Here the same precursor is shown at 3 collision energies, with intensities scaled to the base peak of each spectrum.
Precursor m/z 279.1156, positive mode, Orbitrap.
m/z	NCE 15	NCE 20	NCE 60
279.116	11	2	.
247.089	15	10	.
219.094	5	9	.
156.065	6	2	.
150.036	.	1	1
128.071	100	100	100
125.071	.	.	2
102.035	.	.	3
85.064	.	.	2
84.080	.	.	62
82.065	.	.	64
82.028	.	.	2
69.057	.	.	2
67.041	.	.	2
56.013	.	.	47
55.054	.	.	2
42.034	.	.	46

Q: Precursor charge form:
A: [M+H]+
Q: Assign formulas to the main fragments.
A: 247.089 C10H13F2N2O3+; 128.071 C6H10NO2+; 84.080 C5H10N+; 82.065 C5H8N+; 56.013 C2H2NO+; 42.034 C2H4N+
Q: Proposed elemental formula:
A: C11H16F2N2O4
Q: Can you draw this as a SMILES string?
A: C(F)(F)OC1CN(C(=O)C2CCCN2C(=O)OC)C1
